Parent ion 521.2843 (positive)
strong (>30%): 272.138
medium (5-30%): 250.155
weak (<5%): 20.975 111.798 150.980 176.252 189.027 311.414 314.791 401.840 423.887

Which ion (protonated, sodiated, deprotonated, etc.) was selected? [2M+Na]+. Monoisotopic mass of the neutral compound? 249.1477. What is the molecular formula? C13H19N3O2. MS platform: Bruker timsTOF Pro 2. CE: 20 eV. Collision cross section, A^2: 228.8.
